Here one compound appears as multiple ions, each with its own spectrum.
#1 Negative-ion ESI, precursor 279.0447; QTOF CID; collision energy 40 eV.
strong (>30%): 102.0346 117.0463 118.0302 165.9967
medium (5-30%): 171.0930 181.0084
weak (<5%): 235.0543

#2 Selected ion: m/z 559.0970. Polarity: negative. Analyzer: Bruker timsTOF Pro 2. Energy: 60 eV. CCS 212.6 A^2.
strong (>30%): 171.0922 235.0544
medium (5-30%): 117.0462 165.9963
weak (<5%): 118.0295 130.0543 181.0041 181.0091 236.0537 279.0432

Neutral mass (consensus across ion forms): 280.0520 from 279.0447 as [M-H]-, 280.0521 from 559.0970 as [2M-H]-
formula: C12H12N2O4S
fragments: from the [M-H]- precursor, 235.0543 C11H11N2O2S-, 181.0084 C7H5N2O2S-, 165.9967 C7H4NO2S-, 102.0346 C7H4N-
smiles: N#Cc1ccc(S(=O)(=O)N2CCC(C(=O)O)C2)cc1
name: 1-(4-cyanobenzenesulfonyl)pyrrolidine-3-carboxylic acid
